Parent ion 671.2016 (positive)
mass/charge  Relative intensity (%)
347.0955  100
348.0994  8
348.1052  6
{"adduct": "[2M+Na]+", "neutral_mass": "324.1056", "formula": "C14H17FN4O2S", "instrument": "Bruker timsTOF Pro 2", "collision_energy": "20 eV", "ccs": "250.2"}
